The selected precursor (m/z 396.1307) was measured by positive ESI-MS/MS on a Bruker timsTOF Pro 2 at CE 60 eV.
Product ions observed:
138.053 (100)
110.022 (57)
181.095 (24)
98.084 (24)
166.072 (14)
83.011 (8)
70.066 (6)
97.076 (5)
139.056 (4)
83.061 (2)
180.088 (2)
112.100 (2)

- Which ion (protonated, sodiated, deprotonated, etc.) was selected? [M+H]+
- What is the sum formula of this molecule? C16H21ClF3N3O3
- What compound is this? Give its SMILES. c1(OC)cc(Cl)c(OC)cc1NC(=O)CN1CCN(CC(F)(F)F)CC1
